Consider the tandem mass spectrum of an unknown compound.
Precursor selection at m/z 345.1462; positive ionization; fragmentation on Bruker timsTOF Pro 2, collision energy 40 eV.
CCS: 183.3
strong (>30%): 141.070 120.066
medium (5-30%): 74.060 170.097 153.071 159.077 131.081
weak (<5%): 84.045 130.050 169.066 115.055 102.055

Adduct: [M+H]+
Formula: C18H20N2O5
Smiles: CC(O)(CNC(=O)CNC(=O)Cc1cccc2ccccc12)C(=O)O
Name: 2-hydroxy-2-methyl-3-{2-[2-(naphthalen-1-yl)acetamido]acetamido}propanoic acid
